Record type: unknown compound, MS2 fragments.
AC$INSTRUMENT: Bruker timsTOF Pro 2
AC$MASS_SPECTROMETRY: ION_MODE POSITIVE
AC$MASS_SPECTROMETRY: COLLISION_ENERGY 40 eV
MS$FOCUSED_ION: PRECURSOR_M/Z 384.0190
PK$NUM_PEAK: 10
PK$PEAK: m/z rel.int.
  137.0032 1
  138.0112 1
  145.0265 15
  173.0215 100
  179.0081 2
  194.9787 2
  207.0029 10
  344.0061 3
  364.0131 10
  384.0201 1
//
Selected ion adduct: [M+H]+
Identify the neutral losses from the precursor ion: FH (hydrogen fluoride) to 364.0131
Neutral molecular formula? C16H9ClF3N3OS
Hydrogen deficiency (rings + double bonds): 12
Assigned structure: O=C(Nc1nc(-c2ccccc2Cl)ns1)c1ccccc1C(F)(F)F
